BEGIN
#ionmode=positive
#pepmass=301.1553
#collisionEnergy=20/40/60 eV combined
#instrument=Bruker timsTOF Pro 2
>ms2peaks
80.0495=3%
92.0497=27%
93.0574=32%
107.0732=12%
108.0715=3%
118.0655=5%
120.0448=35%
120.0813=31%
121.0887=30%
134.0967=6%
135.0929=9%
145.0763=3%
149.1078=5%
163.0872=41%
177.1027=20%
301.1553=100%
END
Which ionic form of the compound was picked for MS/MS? [M+H]+. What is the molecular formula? C17H20N2O3. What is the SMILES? COc1ccccc1OC(C)CNC(=O)c1cccnc1C.
